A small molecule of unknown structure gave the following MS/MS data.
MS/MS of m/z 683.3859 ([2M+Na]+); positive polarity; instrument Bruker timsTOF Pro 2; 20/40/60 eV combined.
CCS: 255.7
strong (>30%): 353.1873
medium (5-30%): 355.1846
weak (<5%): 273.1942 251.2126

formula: C16H30N2O3S
smiles: CC1CC(C)CN(C(=O)CN(C)C2CCCC2S(C)(=O)=O)C1
